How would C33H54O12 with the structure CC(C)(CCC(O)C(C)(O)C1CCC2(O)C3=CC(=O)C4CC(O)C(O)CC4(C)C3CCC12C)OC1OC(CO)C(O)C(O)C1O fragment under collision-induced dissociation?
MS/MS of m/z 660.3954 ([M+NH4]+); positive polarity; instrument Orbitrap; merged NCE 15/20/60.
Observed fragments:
m/z,Intensity
69.0696,20
81.0696,23
143.1069,15
303.1959,32
409.2739,10
427.2847,100
445.2946,79
463.3048,29
